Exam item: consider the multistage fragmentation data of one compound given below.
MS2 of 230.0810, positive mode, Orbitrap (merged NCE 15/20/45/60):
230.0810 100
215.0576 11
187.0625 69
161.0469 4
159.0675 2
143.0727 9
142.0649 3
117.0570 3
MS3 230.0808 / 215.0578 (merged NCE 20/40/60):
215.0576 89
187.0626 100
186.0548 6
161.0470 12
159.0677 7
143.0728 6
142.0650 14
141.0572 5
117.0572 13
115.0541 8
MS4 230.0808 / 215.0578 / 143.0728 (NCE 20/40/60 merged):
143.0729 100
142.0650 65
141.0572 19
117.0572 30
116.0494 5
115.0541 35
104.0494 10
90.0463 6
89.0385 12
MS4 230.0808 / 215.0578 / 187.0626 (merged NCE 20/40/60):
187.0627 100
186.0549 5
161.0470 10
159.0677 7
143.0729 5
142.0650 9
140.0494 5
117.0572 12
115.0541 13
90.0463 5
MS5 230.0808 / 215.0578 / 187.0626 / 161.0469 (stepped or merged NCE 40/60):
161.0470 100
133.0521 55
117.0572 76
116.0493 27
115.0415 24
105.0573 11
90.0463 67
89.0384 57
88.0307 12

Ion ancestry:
C13H12NO3+, minus CH3 gives C12H9NO3+, minus C2O3 gives C10H9N+
C13H12NO3+, minus CH3 gives C12H9NO3+, minus CO gives C11H9NO2+, minus C2H2 gives C9H7NO2+
PRECURSOR_TYPE: [M+H]+
Which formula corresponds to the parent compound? C13H11NO3
Molecular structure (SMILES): COc1ccc(-c2cncc(C(=O)O)c2)cc1
